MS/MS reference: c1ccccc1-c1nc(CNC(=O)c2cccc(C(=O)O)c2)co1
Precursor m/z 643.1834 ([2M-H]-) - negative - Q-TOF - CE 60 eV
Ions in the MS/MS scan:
mz,intensity
250.0867,100
277.0979,90
119.0500,54
121.0289,47
120.0448,39
321.0880,33
144.0450,26
233.1081,21
CCS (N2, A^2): 267.3
